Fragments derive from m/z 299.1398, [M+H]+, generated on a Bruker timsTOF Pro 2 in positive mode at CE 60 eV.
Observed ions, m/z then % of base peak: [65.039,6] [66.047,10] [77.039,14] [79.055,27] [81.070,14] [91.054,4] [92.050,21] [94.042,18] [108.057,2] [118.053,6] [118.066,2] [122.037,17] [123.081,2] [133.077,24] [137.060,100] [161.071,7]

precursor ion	C17H19N2O3+
formula	C17H18N2O3
smiles	N1(C(=O)c2oc(CC)cc2C)CC(=O)N(C)c2ccccc21
